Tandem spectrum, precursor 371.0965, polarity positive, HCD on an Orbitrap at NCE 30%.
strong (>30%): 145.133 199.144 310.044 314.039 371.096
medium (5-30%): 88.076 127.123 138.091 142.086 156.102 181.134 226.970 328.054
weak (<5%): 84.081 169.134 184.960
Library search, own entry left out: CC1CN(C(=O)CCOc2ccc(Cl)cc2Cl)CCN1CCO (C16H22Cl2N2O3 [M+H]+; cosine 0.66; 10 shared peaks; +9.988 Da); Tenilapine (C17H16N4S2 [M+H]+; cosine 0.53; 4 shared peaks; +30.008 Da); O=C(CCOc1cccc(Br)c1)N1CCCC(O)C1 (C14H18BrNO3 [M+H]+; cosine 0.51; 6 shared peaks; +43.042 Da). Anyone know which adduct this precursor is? [M+H]+. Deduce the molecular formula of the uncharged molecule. C16H23BrN2O3. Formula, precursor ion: C16H24BrN2O3+. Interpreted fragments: 314.039 C13H17BrNO3+; 310.044 C14H17BrNO2+; 199.144 C10H19N2O2+; 145.133 C7H17N2O+; 142.086 C7H12NO2+. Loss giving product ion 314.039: C3H7N. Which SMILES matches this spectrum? C1(C)CN(C(=O)CCOc2ccccc2Br)CCN1CCO.
